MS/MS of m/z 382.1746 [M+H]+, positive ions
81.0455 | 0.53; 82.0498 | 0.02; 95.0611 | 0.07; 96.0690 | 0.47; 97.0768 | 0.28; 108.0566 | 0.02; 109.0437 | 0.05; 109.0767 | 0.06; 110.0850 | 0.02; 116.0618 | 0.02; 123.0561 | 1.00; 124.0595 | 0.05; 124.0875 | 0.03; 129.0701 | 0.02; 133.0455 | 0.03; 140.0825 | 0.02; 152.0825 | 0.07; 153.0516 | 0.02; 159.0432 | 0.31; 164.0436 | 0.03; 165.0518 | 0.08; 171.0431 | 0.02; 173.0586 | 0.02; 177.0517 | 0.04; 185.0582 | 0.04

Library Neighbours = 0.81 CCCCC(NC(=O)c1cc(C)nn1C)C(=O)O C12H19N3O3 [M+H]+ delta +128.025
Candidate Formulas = C14H28N3O7P (+2.2 ppm), C19H22F3N3O2 (+2.4 ppm), C12H19F4N9O (+6.4 ppm), C16H26F3N3O2S (-6.5 ppm), C18H30Cl2FNO2 (+9.3 ppm); 80 CHNOPSFCl formulas within 10 ppm
Formula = C19H22F3N3O2
Precursor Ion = C19H23F3N3O2+
Fragments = 185.0582 C10H8F3+; 124.0875 C6H10N3+; 109.0437 C7H6F+; 97.0768 C5H9N2+; 96.0690 C5H8N2+
Rdbe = 9
Smiles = Cc1cc(C(=O)NCC2(c3cccc(C(F)(F)F)c3)CCOCC2)n(C)n1
Instrument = Bruker timsTOF Pro 2
Collision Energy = 60 eV
Ccs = 186.9
